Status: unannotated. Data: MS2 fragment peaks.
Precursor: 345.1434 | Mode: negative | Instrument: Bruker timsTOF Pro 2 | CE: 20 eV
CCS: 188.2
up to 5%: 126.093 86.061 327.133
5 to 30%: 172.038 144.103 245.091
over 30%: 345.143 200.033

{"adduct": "[M-H]-", "formula": "C16H21F3N2O3", "smiles": "CN(CC1(O)CCOCC1)C(=O)NCc1ccc(C(F)(F)F)cc1", "name": "3-[(4-hydroxyoxan-4-yl)methyl]-3-methyl-1-{[4-(trifluoromethyl)phenyl]methyl}urea"}
